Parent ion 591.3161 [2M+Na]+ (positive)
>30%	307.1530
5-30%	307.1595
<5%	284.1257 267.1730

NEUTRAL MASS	284.1637
FORMULA	C16H20N4O
FRAGMENTS	307.1530 C16H20N4NaO+
INSTRUMENT	Bruker timsTOF Pro 2
COLLISION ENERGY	40 eV
CCS	234.0
